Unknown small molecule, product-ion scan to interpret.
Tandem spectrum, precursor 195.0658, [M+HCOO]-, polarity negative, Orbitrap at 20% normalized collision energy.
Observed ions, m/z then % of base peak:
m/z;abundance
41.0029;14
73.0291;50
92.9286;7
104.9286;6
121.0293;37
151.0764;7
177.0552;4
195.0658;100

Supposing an [M+HCOO]- ion, M works out to 195.0658 - 44.9982 = 150.0676 Da.
There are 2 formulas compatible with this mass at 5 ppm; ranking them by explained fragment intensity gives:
C9H10O2 -3.2 ppm, 90%
C4H11ClN4 +2.5 ppm, 85%
Since C9H10O2 explains more fragment intensity than any rival, it was chosen (-3.2 ppm, RDBE 5).
Assign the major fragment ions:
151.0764 C9H11O2-, loss of CO2
121.0293 C7H5O2-, loss of C3H6O2 (methyl acetate or propionic acid)
Which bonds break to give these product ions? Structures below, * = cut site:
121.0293 *Cc1ccc(O)c(O)c1
Predicted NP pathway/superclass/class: Shikimates and Phenylpropanoids; Phenylpropanoids (C6-C3); Cinnamic acids and derivatives
Everything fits 4-Allylpyrocatechol, C9H10O2, SMILES C=CCc1ccc(O)c(O)c1.
